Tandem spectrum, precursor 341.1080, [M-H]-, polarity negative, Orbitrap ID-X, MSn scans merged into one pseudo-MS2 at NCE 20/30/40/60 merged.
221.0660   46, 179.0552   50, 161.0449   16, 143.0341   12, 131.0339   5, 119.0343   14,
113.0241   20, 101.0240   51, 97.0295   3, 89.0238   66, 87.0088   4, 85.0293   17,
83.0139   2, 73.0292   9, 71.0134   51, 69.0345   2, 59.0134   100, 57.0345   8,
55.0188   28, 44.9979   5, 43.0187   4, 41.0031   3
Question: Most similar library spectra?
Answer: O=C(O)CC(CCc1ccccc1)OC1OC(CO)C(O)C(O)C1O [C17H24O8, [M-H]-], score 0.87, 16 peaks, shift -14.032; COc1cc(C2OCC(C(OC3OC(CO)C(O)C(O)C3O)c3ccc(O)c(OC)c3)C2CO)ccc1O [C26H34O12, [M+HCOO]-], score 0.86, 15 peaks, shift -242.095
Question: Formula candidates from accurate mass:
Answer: C15H12F2N8 (-0.1 ppm), C12H22O11 (-2.7 ppm), C12H19ClN8S (+3.2 ppm); 35 CHNOPSFCl formulas within 5 ppm
Question: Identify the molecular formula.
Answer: C12H22O11
Question: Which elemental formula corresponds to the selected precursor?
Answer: C12H21O11-
Question: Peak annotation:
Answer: 221.0660 C8H13O7-; 179.0552 C6H11O6-; 113.0241 C5H5O3-; 101.0240 C4H5O3-; 89.0238 C3H5O3-; 71.0134 C3H3O2-; 59.0134 C2H3O2-; 55.0188 C3H3O-
Question: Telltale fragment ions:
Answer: 113.0241 = hexuronic-acid or hexose ring fragment; 59.0134 = acetate or sugar cross-ring ion
Question: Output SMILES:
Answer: OCC1OC(OCC2OC(O)C(O)C(O)C2O)C(O)C(O)C1O
Question: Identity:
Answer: melibiose
